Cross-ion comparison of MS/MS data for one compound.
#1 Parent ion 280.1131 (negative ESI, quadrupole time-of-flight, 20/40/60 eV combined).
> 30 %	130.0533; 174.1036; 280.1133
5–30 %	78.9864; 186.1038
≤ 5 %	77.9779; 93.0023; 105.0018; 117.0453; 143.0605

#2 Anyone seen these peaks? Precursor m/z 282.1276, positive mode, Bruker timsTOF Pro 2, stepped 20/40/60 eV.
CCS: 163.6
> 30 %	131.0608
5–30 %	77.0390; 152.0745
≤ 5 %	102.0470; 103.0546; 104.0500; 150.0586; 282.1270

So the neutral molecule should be 281.1204 from 280.1131 as [M-H]-; 281.1203 from 282.1276 as [M+H]+.
- What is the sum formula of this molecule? C13H19N3O2S
- Fragment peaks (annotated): from the [M-H]- precursor, 186.1038 C11H12N3-; 174.1036 C10H12N3-; 130.0533 C8H6N2-; 93.0023 C2H5O2S-; 78.9864 CH3O2S-
- SMILES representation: CCN(CCS(C)(=O)=O)Cc1ccc2cn[nH]c2c1
